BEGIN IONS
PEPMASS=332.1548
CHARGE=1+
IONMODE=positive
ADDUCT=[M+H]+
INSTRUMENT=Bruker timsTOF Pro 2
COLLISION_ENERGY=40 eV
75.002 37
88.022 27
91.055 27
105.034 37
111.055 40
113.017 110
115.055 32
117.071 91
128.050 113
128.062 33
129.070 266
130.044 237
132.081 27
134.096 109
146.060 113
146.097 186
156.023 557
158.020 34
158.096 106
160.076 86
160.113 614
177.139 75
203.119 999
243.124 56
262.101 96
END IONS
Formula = C16H21N5OS
Fragments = 203.119 C12H15N2O+; 160.113 C11H14N+; 156.023 C5H6N3OS+; 146.097 C10H12N+; 146.060 C9H8NO+; 130.044 C4H8N3S+; 129.070 C10H9+; 128.050 C9H6N+
Smiles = CCc1nnc(NC(=O)NC2CCN(C)C2c2ccccc2)s1
